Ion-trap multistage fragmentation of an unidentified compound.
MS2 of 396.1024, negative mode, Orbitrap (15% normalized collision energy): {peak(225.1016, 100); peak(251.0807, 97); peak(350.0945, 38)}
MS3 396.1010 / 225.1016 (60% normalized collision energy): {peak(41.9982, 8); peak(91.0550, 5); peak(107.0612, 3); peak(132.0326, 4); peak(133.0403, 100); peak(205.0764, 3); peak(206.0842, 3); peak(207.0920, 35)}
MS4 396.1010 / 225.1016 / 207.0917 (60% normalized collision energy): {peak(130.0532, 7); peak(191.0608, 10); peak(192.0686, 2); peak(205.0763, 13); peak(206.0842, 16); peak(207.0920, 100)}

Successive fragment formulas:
C20H18N3O4S-, minus C6H5NO3S gives C14H13N2O-, minus H2O gives C14H11N2-
adduct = [M+HCOO]-
formula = C19H17N3O2S
smiles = Cc1ccccc1C(=O)Nc1ccccc1NC(=O)Nc1cccs1
